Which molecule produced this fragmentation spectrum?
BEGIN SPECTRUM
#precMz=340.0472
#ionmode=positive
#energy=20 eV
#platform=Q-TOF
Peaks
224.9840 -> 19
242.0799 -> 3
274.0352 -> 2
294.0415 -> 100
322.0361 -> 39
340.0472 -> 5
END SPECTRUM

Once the [M+H]+ adduct is accounted for, M = 340.0472 - 1.0073 = 339.0399 Da.
Mass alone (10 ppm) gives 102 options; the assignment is C12H12F3NO5S, error +3.2 ppm, RDBE 6.
Interpretation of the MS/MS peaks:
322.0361 C12H11F3NO4S+, loss of water (H2O)
294.0415 C11H11F3NO3S+, loss of formic acid (or H2O + CO) (CH2O2)
224.9840 C7H4F3O3S+, loss of C5H9NO2
Fragment-to-structure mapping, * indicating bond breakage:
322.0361 *C(=O)C1CCN(S(=O)(=O)c2ccccc2OC(F)(F)F)C1
294.0415 *C1CCN(S(=O)(=O)c2ccccc2OC(F)(F)F)C1
224.9840 *S(=O)(=O)c1ccccc1OC(F)(F)F
Pretty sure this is C(F)(F)(F)Oc1ccccc1S(=O)(=O)N1CCC(C(=O)O)C1 - formula checks out as C12H12F3NO5S.
Note: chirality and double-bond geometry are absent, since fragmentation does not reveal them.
